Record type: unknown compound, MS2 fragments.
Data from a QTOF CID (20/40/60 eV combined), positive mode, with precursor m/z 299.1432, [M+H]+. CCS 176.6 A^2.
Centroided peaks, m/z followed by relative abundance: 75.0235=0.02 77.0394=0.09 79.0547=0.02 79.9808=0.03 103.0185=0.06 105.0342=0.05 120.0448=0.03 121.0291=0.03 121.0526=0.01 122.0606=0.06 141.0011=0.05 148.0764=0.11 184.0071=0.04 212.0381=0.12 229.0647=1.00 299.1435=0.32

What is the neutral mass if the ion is [M+H]+? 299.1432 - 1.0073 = 298.1359 Da.
Elemental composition C14H22N2O3S (+2.7 ppm, RDBE 5), picked from 30 formulas within 10 ppm.
Peak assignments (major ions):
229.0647 C9H13N2O3S+, loss of C5H10
212.0381 C9H10NO3S+, loss of C5H13N
141.0011 C6H5O2S+, loss of C8H18N2O
122.0606 C7H8NO+, loss of C7H15NO2S
105.0342 C7H5O+, loss of C7H18N2O2S; benzoyl
103.0185 C7H3O+, loss of C7H20N2O2S
77.0394 C6H5+, loss of C8H18N2O3S; phenyl
Parts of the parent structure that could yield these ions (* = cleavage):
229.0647 *NC(=O)c1ccc(S(=O)(=O)NCC)cc1
212.0381 *C(=O)c1ccc(S(=O)(=O)NCC)cc1
141.0011 *c1ccc(S(*)(=O)=O)cc1
122.0606 *NC(=O)c1ccc(*)cc1
Assigned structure CCNS(=O)(=O)c1ccc(C(=O)NC(CC)CC)cc1; molecular formula C14H22N2O3S.
